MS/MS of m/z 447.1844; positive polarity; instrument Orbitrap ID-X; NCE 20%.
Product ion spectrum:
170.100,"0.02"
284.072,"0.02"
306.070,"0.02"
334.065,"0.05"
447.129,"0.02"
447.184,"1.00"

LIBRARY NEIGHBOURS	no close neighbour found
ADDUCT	[M+H]+
FORMULA	C25H26N4O2S
SMILES	CN(C(=O)CSC1=Nc2ccccc2C2=NC(c3ccccc3)C(=O)N12)C1CCCCC1
NAME	N-cyclohexyl-N-methyl-2-({3-oxo-2-phenyl-2H,3H-imidazo[1,2-c]quinazolin-5-yl}sulfanyl)acetamide
